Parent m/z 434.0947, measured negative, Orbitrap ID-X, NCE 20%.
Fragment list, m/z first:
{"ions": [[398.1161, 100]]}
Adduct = [M+Cl]-
Formula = C20H21N3O4S
Smiles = CCOC(=O)c1cccc(NS(=O)(=O)c2cc(-c3cc(C)[nH]n3)ccc2C)c1
Name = ETHYL 3-[2-METHYL-5-(3-METHYL-1H-PYRAZOL-5-YL)BENZENESULFONAMIDO]BENZOATE
